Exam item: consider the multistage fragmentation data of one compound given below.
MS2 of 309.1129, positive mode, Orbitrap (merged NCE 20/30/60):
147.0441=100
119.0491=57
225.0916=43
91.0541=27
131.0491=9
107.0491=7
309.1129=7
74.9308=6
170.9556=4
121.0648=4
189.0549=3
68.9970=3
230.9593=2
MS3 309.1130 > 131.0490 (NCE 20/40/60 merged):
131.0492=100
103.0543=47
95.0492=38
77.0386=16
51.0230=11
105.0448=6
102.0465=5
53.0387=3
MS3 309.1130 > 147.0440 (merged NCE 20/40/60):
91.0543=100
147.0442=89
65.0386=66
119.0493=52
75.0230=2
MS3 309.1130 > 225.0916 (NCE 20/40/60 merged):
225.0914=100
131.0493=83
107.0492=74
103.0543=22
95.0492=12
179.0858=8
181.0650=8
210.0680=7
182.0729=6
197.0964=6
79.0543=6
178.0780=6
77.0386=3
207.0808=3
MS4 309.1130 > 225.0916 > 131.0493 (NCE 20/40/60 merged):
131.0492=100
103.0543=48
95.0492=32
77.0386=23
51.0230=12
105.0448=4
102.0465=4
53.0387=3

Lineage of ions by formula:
C19H17O4+ -(C10H10O3)-> C9H7O+
C19H17O4+ -(C10H10O2)-> C9H7O2+
1. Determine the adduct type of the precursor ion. [M+H]+
2. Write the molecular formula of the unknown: C19H16O4
3. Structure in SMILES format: O=C(C=Cc1ccc(O)cc1)CC(=O)C=Cc1ccc(O)cc1
4. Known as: Bisdemethoxycurcumin
5. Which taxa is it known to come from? Curcuma longa, Curcuma zedoaria, Curcuma mangga, among others
